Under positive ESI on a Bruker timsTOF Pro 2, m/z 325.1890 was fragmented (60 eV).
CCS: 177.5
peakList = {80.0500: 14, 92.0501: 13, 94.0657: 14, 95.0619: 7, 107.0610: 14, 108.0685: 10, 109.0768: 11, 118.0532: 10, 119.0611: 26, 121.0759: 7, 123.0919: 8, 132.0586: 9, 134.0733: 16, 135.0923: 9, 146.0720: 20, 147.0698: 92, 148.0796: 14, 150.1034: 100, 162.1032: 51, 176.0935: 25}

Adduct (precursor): [M+H]+. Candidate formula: C16H20N8. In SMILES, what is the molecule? Cc1nc(N2CCc3ncnc(N(C)C)c3C2)c2cnn(C)c2n1.
